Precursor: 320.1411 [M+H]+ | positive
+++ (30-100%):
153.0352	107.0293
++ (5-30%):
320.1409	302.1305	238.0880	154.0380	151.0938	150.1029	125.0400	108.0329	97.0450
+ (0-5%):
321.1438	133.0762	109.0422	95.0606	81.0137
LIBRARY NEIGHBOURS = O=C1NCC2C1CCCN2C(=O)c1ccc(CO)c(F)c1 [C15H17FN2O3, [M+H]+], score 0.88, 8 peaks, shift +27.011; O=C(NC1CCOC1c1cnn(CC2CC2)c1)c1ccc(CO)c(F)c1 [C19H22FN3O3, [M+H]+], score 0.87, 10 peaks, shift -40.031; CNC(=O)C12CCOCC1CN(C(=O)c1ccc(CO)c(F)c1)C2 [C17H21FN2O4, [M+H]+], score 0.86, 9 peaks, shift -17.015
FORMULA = C16H18FN3O3
SMILES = Cn1cc(C2OCCC2NC(=O)c2ccc(CO)c(F)c2)cn1
INSTRUMENT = Bruker timsTOF Pro 2
COLLISION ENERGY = 20/40/60 eV combined
CCS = 182.9
